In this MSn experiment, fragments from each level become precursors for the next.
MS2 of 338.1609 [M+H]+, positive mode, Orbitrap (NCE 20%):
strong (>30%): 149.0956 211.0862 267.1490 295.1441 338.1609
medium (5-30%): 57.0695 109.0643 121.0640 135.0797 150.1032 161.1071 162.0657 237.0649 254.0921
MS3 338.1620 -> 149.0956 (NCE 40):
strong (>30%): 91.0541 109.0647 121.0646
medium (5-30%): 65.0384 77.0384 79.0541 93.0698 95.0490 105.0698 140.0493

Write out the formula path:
C18H20N5O2+ -(C8H7N5O)-> C10H13O+
Question: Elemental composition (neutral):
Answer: C18H19N5O2
Question: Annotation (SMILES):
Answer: NC(=O)c1ccc(-n2nnnc2Oc2ccc(C(C)(C)C)cc2)cc1
